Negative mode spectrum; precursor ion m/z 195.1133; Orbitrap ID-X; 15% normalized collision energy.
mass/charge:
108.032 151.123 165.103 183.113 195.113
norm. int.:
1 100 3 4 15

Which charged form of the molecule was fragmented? [M-H]-. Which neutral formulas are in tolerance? C5H17ClN6 (+1.3 ppm), C10H16N2O2 (-3.1 ppm). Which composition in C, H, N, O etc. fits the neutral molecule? C10H16N2O2. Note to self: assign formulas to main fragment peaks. 183.113 C9H15N2O2-; 165.103 C9H13N2O-; 151.123 C9H15N2-. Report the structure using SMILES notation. CC(C)(C)Cc1cn[nH]c1CC(=O)O.
